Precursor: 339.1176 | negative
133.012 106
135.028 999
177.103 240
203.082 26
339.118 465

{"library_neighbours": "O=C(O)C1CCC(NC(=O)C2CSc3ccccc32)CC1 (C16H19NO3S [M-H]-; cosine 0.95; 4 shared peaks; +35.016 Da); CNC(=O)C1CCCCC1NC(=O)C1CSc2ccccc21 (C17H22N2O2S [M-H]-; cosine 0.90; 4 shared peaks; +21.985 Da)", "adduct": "[M-H]-", "formula": "C19H20N2O2S", "fragments": "177.103 C10H13N2O-, 135.028 C8H7S-, 133.012 C8H5S-", "smiles": "C(CNC(=O)c1cccc(C)c1)NC(=O)C1CSc2ccccc21", "instrument": "Bruker timsTOF Pro 2", "collision_energy": "stepped 20/40/60 eV", "ccs": "180.5"}
